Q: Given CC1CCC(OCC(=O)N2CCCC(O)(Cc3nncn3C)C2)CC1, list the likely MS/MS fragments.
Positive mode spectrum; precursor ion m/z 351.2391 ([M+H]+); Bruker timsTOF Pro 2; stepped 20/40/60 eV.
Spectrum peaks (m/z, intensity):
strong (>30%): 96.0814 179.1301 255.1461 351.2396
medium (5-30%): 84.0565 98.0721 150.1031 197.1405 237.1357
weak (<5%): 100.0765 154.0870 158.0817 162.1034
Collision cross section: 186.6
